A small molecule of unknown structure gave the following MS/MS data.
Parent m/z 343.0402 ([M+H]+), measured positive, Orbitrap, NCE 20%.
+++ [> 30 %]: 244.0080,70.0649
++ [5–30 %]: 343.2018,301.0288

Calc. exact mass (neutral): 342.0328
Precursor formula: C12H16BrN4O3+
Peak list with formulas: 301.0288 C10H14BrN4O2+; 244.0080 C8H11BrN3O+; 70.0649 C4H8N+
m/z 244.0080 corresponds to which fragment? C8H11BrN3O+
List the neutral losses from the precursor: C2H2O (ketene) to 301.0288
Notable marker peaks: 70.0649 = pyrrolinium (proline/pyrrolidine immonium)
Molecular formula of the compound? C12H15BrN4O3
Unsaturation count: 7
functional_groups: amide, pyrrolidine, pyrimidine, aryl bromide
Propose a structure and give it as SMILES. CC(=O)NCC(=O)N1CCC(Oc2ncc(Br)cn2)C1
